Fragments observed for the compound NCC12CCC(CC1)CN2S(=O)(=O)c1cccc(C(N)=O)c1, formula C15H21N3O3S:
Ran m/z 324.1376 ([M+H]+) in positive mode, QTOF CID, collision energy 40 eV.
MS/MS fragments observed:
mz 75.0231 intensity 23
mz 77.0388 intensity 24
mz 79.0547 intensity 189
mz 91.0549 intensity 101
mz 92.0496 intensity 208
mz 95.0860 intensity 34
mz 103.0180 intensity 144
mz 105.0703 intensity 68
mz 107.0859 intensity 249
mz 120.0449 intensity 1000
mz 123.1049 intensity 22
mz 124.1126 intensity 330
mz 166.9796 intensity 49
mz 184.0066 intensity 491
mz 186.0034 intensity 23
mz 213.0325 intensity 183
mz 307.1111 intensity 33
